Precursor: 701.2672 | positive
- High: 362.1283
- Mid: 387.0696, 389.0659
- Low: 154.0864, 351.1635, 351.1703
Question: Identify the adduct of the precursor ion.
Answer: [2M+Na]+
Question: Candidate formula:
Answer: C19H18FN3O2
Question: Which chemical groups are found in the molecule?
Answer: amide; benzene ring; pyrazole; aryl fluoride
Question: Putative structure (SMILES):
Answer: O=C(NC1(c2cccc(F)c2)CCOCC1)c1n[nH]c2ccccc12
Question: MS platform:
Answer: Bruker timsTOF Pro 2
Question: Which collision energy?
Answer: 40 eV
Question: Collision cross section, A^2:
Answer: 254.9
